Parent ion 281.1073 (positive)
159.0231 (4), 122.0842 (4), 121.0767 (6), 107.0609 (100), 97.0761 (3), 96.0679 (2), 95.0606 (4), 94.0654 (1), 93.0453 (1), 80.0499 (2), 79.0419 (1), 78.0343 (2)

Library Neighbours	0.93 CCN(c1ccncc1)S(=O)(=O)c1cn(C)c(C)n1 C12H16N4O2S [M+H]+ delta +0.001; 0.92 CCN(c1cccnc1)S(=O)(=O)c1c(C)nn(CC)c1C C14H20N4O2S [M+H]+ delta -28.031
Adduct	[M+H]+
Candidate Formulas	C12H16N4O2S (+2.2 ppm), C19H17Cl (-6.6 ppm), C14H14F2N2O2 (-8.2 ppm); 28 CHNOPSFCl formulas within 10 ppm
Formula	C12H16N4O2S
Smiles	CCN(c1cccnc1)S(=O)(=O)c1cn(C)c(C)n1
Instrument	Bruker timsTOF Pro 2
Collision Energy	40 eV
Ccs	163.0
